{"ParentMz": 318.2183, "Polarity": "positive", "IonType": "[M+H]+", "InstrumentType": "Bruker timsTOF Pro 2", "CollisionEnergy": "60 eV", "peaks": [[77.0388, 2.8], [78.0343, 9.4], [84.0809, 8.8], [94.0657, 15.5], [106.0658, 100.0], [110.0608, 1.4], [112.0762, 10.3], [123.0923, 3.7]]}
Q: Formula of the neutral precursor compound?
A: C18H27N3O2
Q: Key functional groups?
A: amide; pyridine; piperidine
Q: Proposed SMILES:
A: CC(C)(C)C(=O)N1CCC(C(=O)NCCc2ccccn2)CC1
